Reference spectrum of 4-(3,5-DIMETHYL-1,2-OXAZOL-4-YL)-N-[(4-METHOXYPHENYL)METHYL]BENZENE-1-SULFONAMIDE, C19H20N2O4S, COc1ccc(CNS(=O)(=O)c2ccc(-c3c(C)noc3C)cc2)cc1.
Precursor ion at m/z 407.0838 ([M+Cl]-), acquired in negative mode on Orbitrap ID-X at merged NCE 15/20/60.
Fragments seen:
High: 371.107 [C19H19N2O4S-]
Mid: 64.970 [HO2S-] 171.068 172.076 [C11H10NO-] 186.079 291.113 314.048 355.075 [C18H15N2O4S-]
